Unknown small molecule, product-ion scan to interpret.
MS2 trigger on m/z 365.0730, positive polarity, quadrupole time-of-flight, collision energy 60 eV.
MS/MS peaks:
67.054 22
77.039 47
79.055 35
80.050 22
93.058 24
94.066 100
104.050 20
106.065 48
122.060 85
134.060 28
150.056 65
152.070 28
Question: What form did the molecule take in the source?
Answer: [M+H]+
Question: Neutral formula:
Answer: C17H17ClN2O3S
Question: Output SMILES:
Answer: O=C(c1coc(C2CCOCC2)n1)N1CCSc2ccc(Cl)cc21
Question: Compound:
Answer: 6-chloro-4-[2-(oxan-4-yl)-1,3-oxazole-4-carbonyl]-3,4-dihydro-2H-1,4-benzothiazine
